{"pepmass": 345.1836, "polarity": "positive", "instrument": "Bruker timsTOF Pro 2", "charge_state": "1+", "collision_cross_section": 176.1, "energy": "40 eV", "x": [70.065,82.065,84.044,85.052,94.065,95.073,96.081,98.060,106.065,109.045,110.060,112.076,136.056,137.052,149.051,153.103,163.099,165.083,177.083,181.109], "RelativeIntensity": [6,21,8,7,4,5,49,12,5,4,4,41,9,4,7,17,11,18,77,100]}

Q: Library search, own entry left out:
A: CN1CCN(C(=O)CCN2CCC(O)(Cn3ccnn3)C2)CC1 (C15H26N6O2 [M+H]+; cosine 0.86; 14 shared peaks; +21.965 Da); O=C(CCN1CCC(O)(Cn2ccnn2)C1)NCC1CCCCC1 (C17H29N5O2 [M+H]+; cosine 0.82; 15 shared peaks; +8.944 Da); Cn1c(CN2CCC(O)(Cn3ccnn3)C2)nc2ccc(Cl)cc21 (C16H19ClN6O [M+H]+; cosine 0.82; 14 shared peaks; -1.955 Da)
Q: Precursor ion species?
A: [M+H]+
Q: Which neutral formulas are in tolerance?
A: C17H21FN6O (+0.7 ppm), C9H25FN8O3S (+2.6 ppm), C14H22F2N6O2 (-2.6 ppm); 52 CHNOPSFCl formulas within 10 ppm
Q: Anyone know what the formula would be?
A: C17H21FN6O
Q: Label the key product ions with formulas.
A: 181.109 C8H13N4O+; 177.083 C10H10FN2+; 112.076 C6H10NO+; 96.081 C6H10N+; 82.065 C5H8N+
Q: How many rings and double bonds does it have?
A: 10
Q: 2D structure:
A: CCn1c(CN2CCC(O)(Cn3ccnn3)C2)nc2c(F)cccc21
